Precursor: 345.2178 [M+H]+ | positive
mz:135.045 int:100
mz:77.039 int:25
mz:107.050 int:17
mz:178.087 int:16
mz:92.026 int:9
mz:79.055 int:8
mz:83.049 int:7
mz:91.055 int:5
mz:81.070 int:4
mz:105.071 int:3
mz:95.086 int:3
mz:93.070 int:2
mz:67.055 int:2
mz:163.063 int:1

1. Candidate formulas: C20H28N2O3 (+1.5 ppm), C18H30F2N2S (+2.2 ppm), C16H32F3O2P (+3.8 ppm), C15H26F2N6O (-9.0 ppm), C16H24N8O (+9.3 ppm); 27 CHNOPSFCl formulas within 10 ppm
2. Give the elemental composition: C20H28N2O3
3. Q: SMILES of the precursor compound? COc1ccc(C(=O)NCCNC2C3CCOC3C23CCCC3)cc1
4. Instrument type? Bruker timsTOF Pro 2
5. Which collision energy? 60 eV
6. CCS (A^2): 188.9
